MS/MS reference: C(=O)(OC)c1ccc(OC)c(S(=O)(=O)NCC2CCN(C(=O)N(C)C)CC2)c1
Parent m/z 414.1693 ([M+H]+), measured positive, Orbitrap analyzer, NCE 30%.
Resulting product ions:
dominant: 247.0266; 369.1104; 72.0441; 258.0426
intermediate: 229.0164; 98.0961; 139.0862; 82.0648
